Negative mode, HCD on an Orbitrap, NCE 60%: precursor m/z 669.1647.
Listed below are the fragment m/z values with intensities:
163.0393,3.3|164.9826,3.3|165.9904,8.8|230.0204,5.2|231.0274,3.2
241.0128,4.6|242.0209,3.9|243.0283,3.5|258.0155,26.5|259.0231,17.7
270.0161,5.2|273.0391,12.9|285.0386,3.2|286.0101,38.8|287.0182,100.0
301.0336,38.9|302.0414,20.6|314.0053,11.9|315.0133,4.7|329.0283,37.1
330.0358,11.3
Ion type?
[M-H]-
Q: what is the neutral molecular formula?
C29H34O18
Structure, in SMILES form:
COc1cc(-c2oc3cc(O)c(OC)c(O)c3c(=O)c2OC2OC(COC3OC(CO)C(O)C(O)C3O)C(O)C(O)C2O)ccc1O
Common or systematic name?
Spinacetin 3-gentiobioside
Most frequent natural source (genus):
Spinacia
